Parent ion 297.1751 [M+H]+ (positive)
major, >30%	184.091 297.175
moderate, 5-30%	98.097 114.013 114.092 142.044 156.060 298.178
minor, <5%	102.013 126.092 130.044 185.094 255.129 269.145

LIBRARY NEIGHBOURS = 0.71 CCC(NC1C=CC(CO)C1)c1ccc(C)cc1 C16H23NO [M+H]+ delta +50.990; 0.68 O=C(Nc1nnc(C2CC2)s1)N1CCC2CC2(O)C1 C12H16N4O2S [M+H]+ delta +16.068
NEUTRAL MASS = 296.1671
FORMULA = C14H24N4OS
FRAGMENTS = 255.129 C11H19N4OS+; 184.091 C8H14N3S+; 156.060 C6H10N3S+; 142.044 C5H8N3S+; 130.044 C4H8N3S+; 126.092 C7H12NO+; 114.092 C6H12NO+; 98.097 C6H12N+
SMILES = CCCSc1nnc(CN2CCCCCC2=O)n1CC
INSTRUMENT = Bruker timsTOF Pro 2
COLLISION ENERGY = 20/40/60 eV combined
CCS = 169.0
